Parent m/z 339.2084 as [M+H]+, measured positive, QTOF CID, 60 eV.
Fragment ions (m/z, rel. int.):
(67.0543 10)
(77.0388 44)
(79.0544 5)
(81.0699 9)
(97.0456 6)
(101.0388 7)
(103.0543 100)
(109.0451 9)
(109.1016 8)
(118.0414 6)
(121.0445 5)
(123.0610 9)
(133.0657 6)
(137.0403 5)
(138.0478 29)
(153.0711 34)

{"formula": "C18H27FN2O3", "smiles": "c1(C(C)NC(=O)NCC2CCOC2C(C)C)c(F)cccc1OC"}
